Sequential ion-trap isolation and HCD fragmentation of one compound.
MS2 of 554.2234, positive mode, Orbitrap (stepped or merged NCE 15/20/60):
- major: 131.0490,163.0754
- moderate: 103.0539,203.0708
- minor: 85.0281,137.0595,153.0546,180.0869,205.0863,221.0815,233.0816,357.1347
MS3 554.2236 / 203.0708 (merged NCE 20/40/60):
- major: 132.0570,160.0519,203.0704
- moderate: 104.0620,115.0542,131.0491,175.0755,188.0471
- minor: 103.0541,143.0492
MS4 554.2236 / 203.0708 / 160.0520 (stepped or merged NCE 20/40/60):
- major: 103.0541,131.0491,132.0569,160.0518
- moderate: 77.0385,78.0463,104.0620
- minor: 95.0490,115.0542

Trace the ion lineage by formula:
C26H36NO12+, minus C14H25NO9 gives C12H11O3+, minus C2H3O gives C10H8O2+
1. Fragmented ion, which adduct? [M+NH4]+
2. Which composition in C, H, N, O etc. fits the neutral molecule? C26H32O12
3. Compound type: Lignans, neolignans and related compounds / Lignan glycosides
4. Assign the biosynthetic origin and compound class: Shikimates and Phenylpropanoids / Lignans
5. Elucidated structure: COc1cc(C2OCC3C(c4ccc(OC5OC(CO)C(O)C(O)C5O)c(OC)c4)OCC23O)ccc1O
6. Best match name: 8-Hydroxypinoresinol 4'-glucoside
